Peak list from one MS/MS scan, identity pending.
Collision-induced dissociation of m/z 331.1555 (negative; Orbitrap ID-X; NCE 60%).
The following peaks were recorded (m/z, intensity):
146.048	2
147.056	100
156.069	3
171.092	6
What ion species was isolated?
[M-H]-
Neutral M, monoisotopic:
332.1637
Parent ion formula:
C20H19N4O-
Which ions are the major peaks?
171.092 C11H11N2-; 147.056 C8H7N2O-
Label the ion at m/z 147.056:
C8H7N2O-
Assign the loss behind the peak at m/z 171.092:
C9H8N2O
Molecular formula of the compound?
C20H20N4O
List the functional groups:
benzene ring; piperidine; imidazole
Q: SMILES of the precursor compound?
Cc1ccc2oc(N3CCC(c4nc5ccccc5[nH]4)CC3)nc2c1
